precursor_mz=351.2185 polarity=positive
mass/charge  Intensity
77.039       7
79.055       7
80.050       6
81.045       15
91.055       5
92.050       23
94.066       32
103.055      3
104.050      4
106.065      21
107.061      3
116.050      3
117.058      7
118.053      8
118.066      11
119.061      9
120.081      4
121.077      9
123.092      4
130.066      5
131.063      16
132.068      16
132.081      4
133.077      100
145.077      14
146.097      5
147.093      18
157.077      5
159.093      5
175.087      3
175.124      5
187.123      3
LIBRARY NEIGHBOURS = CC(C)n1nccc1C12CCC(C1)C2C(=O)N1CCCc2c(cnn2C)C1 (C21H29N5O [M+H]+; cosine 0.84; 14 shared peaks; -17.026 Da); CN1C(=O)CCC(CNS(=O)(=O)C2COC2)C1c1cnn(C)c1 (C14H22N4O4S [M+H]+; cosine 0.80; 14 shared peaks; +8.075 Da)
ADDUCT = [M+H]+
NEUTRAL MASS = 350.2107
FORMULA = C21H26N4O
FRAGMENTS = 133.077 C8H9N2+, 94.066 C6H8N+, 92.050 C6H6N+
SMILES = CN(Cc1cccnc1)C(=O)C1C2CCC1(c1ccnn1C1CCC1)C2
INSTRUMENT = Bruker timsTOF Pro 2
COLLISION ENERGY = 60 eV
CCS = 182.3
